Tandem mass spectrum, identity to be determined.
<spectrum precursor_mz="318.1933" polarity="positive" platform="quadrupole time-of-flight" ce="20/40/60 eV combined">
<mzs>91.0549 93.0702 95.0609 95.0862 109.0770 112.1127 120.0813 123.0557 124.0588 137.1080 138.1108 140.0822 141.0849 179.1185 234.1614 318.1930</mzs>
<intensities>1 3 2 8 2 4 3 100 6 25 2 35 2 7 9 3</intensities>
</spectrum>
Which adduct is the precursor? [M+H]+
Provide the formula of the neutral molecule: C16H23N5O2
Functional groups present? amide, pyrazole
Which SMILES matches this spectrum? Cc1nc(C2(NC(=O)c3n[nH]c(C)c3C)CCCCCC2)no1
